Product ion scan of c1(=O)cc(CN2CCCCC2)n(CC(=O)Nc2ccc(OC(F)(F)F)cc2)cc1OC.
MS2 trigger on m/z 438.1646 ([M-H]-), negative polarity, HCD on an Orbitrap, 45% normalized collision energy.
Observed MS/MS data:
[(84.9900,126) = CF3O-; (122.0243,31) = C6H4NO2-; (124.0394,36) = C6H6NO2-; (136.0399,47) = C7H6NO2-; (138.0553,174) = C7H8NO2-; (162.0190,142) = C8H4NO3-; (176.0319,260); (177.0422,66) = C9H7NO3-; (206.1050,280) = C11H14N2O2-; (219.1125,36); (220.1207,53) = C12H16N2O2-; (221.1284,630) = C12H17N2O2-; (235.1445,101) = C13H19N2O2-; (246.0999,999) = C13H14N2O3-; (261.1233,686) = C14H17N2O3-; (438.1651,28) = C21H23F3N3O4-]
